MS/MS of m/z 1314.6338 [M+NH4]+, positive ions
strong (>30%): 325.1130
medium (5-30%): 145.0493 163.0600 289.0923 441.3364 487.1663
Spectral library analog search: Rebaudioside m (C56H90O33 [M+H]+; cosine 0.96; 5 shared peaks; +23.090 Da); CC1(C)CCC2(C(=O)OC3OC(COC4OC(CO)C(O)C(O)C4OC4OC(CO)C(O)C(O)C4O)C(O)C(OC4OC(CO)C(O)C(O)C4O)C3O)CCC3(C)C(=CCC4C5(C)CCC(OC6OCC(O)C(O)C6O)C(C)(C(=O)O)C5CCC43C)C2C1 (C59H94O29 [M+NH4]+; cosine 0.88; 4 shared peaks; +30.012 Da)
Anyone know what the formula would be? C60H96O30
Formula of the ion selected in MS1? C60H100NO30+
Fragment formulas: 325.1130 C12H21O10+; 163.0600 C6H11O5+; 145.0493 C6H9O4+
What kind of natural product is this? Terpenoids; Triterpenoids
Moieties: ester, alcohol, glycoside
Resolved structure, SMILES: CC1(C)CCC2(C(=O)OC3OC(COC4OC(CO)C(O)C(O)C4OC4OC(CO)C(O)C(O)C4O)C(O)C(OC4OC(CO)C(O)C(O)C4O)C3O)CCC3(C)C(=CCC4C5(C)CCC(O)C(C)(C(=O)OC6OC(CO)C(O)C(O)C6O)C5CCC43C)C2C1
In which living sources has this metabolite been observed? Gypsophila vaccaria, Gypsophila arabica
MS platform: Orbitrap ID-X
Which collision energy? NCE 15
